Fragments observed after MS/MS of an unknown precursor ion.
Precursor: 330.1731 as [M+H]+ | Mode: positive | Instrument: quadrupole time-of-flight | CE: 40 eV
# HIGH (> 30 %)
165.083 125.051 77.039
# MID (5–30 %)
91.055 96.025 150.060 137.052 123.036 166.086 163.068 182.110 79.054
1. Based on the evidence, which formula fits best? C17H20FN5O
2. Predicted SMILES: c1cnc(N2CCC(NC(=O)CCC3(CCC#C)N=N3)C2)c(F)c1
